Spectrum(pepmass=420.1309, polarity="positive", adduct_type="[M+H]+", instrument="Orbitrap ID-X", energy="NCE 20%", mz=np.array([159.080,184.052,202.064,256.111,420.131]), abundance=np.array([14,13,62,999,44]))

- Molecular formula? C16H20F3N5O3S
- Connectivity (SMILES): CC(C)n1cnc(S(=O)(=O)N2CCC(Oc3nccc(C(F)(F)F)n3)CC2)c1
